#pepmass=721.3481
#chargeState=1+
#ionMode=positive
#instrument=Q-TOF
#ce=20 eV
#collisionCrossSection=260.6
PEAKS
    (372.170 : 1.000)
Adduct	[2M+Na]+
Formula	C21H23N3O2
